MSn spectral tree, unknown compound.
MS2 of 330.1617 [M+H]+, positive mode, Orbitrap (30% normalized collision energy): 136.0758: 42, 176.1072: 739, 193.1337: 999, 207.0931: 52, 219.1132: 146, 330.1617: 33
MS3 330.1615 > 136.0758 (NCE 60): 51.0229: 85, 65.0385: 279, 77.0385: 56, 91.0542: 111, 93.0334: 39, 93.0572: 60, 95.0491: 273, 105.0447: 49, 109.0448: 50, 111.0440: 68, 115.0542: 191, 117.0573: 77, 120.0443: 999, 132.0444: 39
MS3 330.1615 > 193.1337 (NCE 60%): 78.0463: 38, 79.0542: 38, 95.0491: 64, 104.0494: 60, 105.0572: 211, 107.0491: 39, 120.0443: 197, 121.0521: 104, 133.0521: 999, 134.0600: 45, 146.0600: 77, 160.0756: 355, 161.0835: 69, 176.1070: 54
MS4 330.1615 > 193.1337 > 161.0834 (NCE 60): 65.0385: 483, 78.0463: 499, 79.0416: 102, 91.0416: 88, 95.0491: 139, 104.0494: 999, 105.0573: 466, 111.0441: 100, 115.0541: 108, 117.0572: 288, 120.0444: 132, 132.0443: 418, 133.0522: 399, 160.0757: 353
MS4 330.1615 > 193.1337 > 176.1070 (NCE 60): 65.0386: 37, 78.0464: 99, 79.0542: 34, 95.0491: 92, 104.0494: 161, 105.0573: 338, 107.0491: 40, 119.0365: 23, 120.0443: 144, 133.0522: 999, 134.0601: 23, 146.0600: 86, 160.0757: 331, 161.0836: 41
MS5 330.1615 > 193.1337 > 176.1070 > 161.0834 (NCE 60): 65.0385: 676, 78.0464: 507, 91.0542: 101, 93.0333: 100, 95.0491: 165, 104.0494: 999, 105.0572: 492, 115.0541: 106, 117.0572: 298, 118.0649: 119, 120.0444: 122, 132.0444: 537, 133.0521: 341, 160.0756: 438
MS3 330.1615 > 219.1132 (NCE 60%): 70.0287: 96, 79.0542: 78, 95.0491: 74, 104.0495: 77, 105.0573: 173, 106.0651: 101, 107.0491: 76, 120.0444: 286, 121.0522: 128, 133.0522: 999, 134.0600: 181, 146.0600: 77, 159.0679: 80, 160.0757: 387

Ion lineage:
C18H21FN3O2+ -(C10H11FN2O)-> C8H10NO+
C18H21FN3O2+ -(C7H4FNO)-> C11H17N2O+ -(CH6N)-> C10H11NO+
C18H21FN3O2+ -(C7H4FNO)-> C11H17N2O+ -(H3N)-> C11H14NO+ -(CH3)-> C10H11NO+
C18H21FN3O2+ -(C6H6FN)-> C12H15N2O2+
From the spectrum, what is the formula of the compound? C18H20FN3O2
Can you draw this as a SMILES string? COc1ccccc1N1CCC(NC(=O)Nc2cccc(F)c2)C1
